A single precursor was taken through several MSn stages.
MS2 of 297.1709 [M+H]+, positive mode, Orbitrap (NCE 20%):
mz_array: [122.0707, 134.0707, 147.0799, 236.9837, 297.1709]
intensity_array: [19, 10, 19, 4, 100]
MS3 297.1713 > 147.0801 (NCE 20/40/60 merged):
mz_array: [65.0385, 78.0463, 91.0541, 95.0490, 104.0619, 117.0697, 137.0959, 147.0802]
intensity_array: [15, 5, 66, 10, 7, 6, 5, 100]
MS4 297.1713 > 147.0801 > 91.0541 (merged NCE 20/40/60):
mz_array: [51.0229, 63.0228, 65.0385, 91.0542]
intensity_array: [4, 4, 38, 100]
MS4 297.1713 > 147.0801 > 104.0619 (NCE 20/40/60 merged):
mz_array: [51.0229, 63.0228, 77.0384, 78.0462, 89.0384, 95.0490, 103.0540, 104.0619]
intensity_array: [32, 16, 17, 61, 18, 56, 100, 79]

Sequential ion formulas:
C17H21N4O+ -(C7H10N4)-> C10H11O+ -(C3H4O)-> C7H7+
C17H21N4O+ -(C7H10N4)-> C10H11O+ -(C2H3O)-> C8H8+
- What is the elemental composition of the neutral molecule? C17H20N4O
- Output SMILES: CC(C)c1ccc(C(=O)N2CCc3nc(N)ncc3C2)cc1
